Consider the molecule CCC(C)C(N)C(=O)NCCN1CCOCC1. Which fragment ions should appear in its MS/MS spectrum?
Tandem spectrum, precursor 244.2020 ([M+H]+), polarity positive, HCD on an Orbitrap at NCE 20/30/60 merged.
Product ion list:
44.049,115; 69.070,162; 72.044,305; 86.096,999; 114.091,130; 131.118,61; 157.134,372; 244.202,704
